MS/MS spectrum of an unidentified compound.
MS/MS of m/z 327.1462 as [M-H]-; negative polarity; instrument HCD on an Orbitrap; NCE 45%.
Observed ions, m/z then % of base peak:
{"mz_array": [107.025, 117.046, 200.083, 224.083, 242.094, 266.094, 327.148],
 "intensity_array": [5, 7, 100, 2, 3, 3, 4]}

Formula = C17H20N4O3
Smiles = Cc1cc(=O)nc(-c2ccc(NC(=O)CC3COCCN3)cc2)[nH]1
